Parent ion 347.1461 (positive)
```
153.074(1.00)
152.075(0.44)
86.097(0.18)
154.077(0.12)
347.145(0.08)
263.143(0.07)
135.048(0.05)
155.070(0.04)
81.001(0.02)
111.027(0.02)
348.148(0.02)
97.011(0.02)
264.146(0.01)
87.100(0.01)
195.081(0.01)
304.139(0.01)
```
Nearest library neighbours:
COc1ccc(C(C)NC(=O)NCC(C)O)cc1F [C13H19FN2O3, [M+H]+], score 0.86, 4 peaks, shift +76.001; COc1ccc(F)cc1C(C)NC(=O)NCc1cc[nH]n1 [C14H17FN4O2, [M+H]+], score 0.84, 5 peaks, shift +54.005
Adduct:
[M+H]+
Possible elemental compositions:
C15H26N2O3S2 (+1.0 ppm), C17H21F3O4 (-1.1 ppm), C10H24FN4O6P (-8.5 ppm); 74 CHNOPSFCl formulas within 10 ppm
Which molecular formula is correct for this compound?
C15H26N2O3S2
Groups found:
sulfone; urea; thiophene
Report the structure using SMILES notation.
CC(CCS(C)(=O)=O)NC(=O)NC(c1cccs1)C(C)(C)C
MS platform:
Bruker timsTOF Pro 2
Collision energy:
20 eV
CCS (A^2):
178.1
